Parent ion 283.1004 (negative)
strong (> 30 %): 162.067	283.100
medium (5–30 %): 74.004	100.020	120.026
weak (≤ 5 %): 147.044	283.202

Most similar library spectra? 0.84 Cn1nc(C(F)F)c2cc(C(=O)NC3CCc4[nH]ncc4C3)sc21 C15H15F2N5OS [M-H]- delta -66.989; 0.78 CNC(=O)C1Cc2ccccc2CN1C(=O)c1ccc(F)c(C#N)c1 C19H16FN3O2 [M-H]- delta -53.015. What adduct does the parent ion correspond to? [M-H]-. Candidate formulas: C15H13FN4O (+1.2 ppm), C18H12N4 (+5.2 ppm), C11H19ClF2N2O2 (-9.3 ppm); 31 CHNOPSFCl formulas within 10 ppm. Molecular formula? C15H13FN4O. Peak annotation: 162.067 C8H8N3O-, 120.026 C7H3FN-, 100.020 C7H2N-. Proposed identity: 3-cyano-N-(3-cyclopropyl-4-methyl-1H-pyrazol-5-yl)-4-fluorobenzamide. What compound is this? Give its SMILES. Cc1c(C2CC2)n[nH]c1NC(=O)c1ccc(F)c(C#N)c1. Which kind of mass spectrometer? Bruker timsTOF Pro 2. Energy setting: 20/40/60 eV combined. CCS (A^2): 167.5.
